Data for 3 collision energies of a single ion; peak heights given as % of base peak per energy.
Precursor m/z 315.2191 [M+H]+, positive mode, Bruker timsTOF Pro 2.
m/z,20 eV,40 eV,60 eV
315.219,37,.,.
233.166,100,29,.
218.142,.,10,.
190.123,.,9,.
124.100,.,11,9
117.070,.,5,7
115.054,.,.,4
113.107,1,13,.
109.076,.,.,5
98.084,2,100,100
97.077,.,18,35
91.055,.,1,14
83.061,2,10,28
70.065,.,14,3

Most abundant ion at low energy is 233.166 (C14H21N2O+); at high energy it is 98.084 (C5H10N2+).
1. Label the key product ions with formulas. 233.166 C14H21N2O+; 124.100 C7H12N2+; 113.107 C6H13N2+; 98.084 C5H10N2+; 97.077 C5H9N2+; 91.055 C7H7+; 83.061 C4H7N2+; 70.065 C4H8N+
2. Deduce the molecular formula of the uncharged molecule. C18H26N4O
3. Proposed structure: N1(C)CCN(CC(O)Cc2ccccc2)CC1c1nccn1C
